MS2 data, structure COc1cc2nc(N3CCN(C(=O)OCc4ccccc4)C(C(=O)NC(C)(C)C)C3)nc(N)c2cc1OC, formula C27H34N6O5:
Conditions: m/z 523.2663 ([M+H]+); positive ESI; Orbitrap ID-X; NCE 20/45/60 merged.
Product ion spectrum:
```
peak_mz=65.0384 intensity=5
peak_mz=91.0540 intensity=100 assignment=C7H7+
peak_mz=221.1037 intensity=6 assignment=C10H13N4O2+
peak_mz=233.1037 intensity=6 assignment=C11H13N4O2+
peak_mz=245.1036 intensity=10 assignment=C12H13N4O2+
peak_mz=259.1188 intensity=4 assignment=C13H15N4O2+
peak_mz=286.1304 intensity=3 assignment=C14H16N5O2+
peak_mz=287.1384 intensity=8 assignment=C16H19N2O3+
peak_mz=288.1463 intensity=20 assignment=C14H18N5O2+
peak_mz=331.1278 intensity=5
peak_mz=332.1357 intensity=19 assignment=C15H18N5O4+
peak_mz=523.2664 intensity=21 assignment=C27H35N6O5+
```
